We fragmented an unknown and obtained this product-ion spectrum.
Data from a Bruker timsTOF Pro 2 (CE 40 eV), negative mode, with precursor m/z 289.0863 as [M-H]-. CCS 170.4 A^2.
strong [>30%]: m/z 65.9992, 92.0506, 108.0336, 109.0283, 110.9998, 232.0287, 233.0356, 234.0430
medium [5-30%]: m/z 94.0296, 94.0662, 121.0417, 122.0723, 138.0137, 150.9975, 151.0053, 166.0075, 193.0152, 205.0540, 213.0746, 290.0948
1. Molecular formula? C14H15ClN4O
2. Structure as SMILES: Cc1n[nH]nc1C(=O)N(Cc1ccc(Cl)cc1)C1CC1
